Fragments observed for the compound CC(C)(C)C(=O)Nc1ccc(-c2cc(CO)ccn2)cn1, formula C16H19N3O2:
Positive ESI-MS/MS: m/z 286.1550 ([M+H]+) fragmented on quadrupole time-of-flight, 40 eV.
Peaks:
No.,Mass,Relative,Annotation
1,185.0714,100,C11H9N2O+
2,202.0980,82,C11H12N3O+
3,212.0820,55,C12H10N3O+
4,203.0931,22,
5,167.0610,18,C11H7N2+
6,140.0496,3,C10H6N+
